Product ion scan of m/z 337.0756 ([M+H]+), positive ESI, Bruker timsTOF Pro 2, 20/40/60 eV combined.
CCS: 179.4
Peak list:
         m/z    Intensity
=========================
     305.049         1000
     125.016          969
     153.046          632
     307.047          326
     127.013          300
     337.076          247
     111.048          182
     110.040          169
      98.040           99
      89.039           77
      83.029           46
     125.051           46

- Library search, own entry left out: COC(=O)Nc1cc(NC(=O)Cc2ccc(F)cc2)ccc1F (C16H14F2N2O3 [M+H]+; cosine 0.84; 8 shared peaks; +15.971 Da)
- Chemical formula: C16H14ClFN2O3
- Annotated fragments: 305.049 C15H11ClFN2O2+, 125.051 C6H6FN2+, 125.016 C7H6Cl+, 111.048 C6H6FN+, 110.040 C6H5FN+, 89.039 C7H5+
- Neutral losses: CH4O (methanol) to 305.049
- Key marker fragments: 125.016 = chlorobenzyl
- Assigned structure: COC(=O)Nc1cc(NC(=O)Cc2ccc(Cl)cc2)ccc1F
- Which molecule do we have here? methyl N-{5-[2-(4-chlorophenyl)acetamido]-2-fluorophenyl}carbamate
